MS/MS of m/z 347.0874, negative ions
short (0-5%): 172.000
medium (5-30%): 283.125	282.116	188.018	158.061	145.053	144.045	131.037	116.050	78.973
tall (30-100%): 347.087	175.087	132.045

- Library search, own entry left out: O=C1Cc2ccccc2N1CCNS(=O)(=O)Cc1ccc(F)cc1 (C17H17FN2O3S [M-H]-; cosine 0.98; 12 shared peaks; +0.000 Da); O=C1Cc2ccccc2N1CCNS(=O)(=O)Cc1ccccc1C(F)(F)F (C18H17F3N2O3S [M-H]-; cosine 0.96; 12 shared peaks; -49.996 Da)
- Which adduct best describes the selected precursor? [M-H]-
- What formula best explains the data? C17H17FN2O3S
- Suggested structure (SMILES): c1cc(F)cc(CS(=O)(=O)NCCN2C(=O)Cc3ccccc32)c1
- Instrument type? Bruker timsTOF Pro 2
- Collision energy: 20/40/60 eV combined
- Collision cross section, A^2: 169.9
